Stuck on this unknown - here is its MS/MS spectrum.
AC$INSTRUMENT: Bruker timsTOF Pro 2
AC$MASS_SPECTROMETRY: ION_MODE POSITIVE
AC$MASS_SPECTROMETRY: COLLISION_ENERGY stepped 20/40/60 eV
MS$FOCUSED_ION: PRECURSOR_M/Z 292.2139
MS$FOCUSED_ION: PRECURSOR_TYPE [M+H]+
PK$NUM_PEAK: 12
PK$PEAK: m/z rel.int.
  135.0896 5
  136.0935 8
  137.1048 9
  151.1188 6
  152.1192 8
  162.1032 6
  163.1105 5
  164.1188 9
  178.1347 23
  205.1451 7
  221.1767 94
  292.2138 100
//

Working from [M+H]+: M = 292.2139 - 1.0073 = 291.2066 Da.
7 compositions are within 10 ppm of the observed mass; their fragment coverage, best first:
C15H25N5O +2.4 ppm, 85%
C14H29NO5 +7.0 ppm, 59%
C13H30N3O2P -3.2 ppm, 56%
C14H30ClN3O -3.8 ppm, 52%
C15H25N5O is favoured by the fragmentation data (+2.4 ppm; RDBE 6).
What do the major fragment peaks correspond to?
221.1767 C12H21N4+, loss of C3H5NO
205.1451 C11H17N4+, loss of C4H9NO
178.1347 C10H16N3+, loss of C5H10N2O
164.1188 C9H14N3+, loss of C6H12N2O
152.1192 C8H14N3+, loss of C7H12N2O
Our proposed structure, CCNC(=O)N1CCN(c2cc(C)nc(C(C)C)n2)CC1, matches the formula C15H25N5O.
